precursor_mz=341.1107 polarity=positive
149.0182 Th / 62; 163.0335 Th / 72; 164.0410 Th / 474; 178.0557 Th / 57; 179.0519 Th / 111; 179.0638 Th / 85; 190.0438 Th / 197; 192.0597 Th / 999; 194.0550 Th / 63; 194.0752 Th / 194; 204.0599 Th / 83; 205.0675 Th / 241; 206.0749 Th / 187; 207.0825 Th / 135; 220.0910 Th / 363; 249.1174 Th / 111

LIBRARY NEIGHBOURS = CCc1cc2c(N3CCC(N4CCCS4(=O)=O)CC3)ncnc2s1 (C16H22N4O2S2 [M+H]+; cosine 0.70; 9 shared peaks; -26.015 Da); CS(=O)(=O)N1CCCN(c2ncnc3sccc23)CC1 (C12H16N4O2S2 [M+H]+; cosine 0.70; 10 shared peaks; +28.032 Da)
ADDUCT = [M+H]+
FORMULA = C14H20N4O2S2
PRECURSOR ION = C14H21N4O2S2+
FRAGMENTS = 220.0910 C11H14N3S+; 194.0752 C9H12N3S+; 192.0597 C9H10N3S+; 190.0438 C9H8N3S+; 164.0410 C8H8N2S+
GROUPS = sulfonamide; thiophene; pyrimidine
NAME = 2-[2-({6-ethylthieno[2,3-d]pyrimidin-4-yl}(methyl)amino)ethyl]-1lambda6,2-thiazolidine-1,1-dione
SMILES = C(CN1CCCS1(=O)=O)N(C)c1ncnc2sc(CC)cc12
INSTRUMENT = Bruker timsTOF Pro 2
COLLISION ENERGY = 60 eV
CCS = 171.6
